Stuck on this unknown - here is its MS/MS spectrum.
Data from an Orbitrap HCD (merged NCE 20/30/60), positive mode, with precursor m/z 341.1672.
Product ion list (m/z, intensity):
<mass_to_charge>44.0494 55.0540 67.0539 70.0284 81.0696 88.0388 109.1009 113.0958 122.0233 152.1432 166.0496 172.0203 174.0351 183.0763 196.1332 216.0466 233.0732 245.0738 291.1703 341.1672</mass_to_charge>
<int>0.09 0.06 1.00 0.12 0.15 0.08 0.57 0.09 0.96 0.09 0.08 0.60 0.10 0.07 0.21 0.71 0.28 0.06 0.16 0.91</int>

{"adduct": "[M+H]+", "formula": "C17H22F2N2O3", "smiles": "O=C(c1ccc(OC(F)F)nc1)N1CCOC2(CCCCCC2)C1"}
